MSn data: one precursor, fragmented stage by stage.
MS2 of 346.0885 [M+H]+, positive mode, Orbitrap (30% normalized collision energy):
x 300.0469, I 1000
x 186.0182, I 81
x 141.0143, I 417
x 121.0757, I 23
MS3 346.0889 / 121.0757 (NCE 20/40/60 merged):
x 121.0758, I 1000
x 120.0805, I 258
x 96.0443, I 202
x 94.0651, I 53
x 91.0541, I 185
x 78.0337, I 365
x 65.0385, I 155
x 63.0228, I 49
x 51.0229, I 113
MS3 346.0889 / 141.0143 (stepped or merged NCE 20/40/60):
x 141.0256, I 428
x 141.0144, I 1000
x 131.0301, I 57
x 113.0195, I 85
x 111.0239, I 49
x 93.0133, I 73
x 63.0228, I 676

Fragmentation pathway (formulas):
C18H14F2NO4+, minus C11H11NO3 gives C7H3F2O+
Q: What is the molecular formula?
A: C18H13F2NO4
Q: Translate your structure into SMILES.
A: CCOC(=O)c1oc2ccccc2c1NC(=O)c1c(F)cccc1F
